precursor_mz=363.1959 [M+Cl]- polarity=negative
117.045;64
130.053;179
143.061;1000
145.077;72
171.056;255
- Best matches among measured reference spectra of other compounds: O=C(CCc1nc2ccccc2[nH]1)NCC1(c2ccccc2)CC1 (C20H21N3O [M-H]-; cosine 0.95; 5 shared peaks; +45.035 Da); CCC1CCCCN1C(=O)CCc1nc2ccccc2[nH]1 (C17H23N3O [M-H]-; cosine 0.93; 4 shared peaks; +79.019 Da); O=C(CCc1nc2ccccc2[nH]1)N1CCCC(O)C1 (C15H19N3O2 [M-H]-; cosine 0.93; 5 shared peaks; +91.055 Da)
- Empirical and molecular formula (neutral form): C19H28N4O
- Interpreted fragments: 171.056 C10H7N2O-, 145.077 C9H9N2-, 143.061 C9H7N2-, 130.053 C8H6N2-, 117.045 C7H5N2-
- SMILES: CC(C)N1CCCC(CNC(=O)CCc2nc3ccccc3[nH]2)C1
- Instrument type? Bruker timsTOF Pro 2
- CE: 60 eV
- CCS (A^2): 188.8
